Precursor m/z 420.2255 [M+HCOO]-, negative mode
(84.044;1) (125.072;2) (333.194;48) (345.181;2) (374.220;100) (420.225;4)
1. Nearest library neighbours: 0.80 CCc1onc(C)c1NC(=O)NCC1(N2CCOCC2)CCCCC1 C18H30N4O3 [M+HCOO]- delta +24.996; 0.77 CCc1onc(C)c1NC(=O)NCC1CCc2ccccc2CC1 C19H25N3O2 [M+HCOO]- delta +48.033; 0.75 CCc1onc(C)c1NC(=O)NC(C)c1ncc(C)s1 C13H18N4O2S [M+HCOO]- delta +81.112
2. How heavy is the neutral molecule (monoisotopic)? 375.2270
3. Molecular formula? C19H29N5O3
4. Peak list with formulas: 374.220 C19H28N5O3-; 333.194 C17H25N4O3-
5. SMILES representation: CCc1onc(C)c1NC(=O)NC1CCC(N2CCN3C(=O)CCC3C2)C1
6. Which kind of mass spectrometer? Bruker timsTOF Pro 2
7. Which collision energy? 20 eV
8. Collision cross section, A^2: 204.0
